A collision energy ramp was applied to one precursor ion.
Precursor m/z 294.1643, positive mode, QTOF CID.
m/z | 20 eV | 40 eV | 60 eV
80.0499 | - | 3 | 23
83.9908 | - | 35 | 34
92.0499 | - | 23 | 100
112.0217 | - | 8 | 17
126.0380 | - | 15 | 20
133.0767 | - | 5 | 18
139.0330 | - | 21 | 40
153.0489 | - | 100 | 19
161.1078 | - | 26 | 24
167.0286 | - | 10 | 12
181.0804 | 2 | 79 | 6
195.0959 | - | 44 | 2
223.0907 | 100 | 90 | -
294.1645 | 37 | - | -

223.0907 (C11H15N2OS+) rules the low-energy spectrum, and 92.0499 (C6H6N+) rules the high-energy one.
Ionization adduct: [M+H]+. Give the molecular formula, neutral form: C15H23N3OS. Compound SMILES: CC(C)c1cnc(SCC(=O)N(C)C2CC2)n1C1CC1.
